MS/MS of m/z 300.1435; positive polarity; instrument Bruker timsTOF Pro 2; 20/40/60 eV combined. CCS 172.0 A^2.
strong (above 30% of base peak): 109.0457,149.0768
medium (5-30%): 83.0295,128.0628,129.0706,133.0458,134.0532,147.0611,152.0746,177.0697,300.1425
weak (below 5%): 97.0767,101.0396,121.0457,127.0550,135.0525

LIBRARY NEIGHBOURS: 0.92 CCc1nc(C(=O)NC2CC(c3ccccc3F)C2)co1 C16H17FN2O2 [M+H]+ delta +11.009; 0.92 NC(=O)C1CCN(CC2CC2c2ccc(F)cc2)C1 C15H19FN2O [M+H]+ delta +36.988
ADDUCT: [M+H]+
NEUTRAL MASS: 299.1355
CANDIDATE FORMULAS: C8H22N5O5P (+1.2 ppm), C13H16F3N5 (+1.5 ppm), C15H22FNO2S (+2.3 ppm), C18H21NOS (+6.1 ppm); 24 CHNOPSFCl formulas within 10 ppm
FORMULA: C15H22FNO2S
FRAGMENTS: 152.0746 C5H14NO2S+, 149.0768 C10H10F+, 147.0611 C10H8F+, 134.0532 C9H7F+, 133.0458 C9H6F+, 121.0457 C8H6F+, 109.0457 C7H6F+
DIAGNOSTIC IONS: 109.0457 = fluorobenzyl
GROUPS: sulfone; secondary amine; benzene ring; aryl fluoride
SMILES: CCS(=O)(=O)CC(C)NC1CC(c2ccc(F)cc2)C1
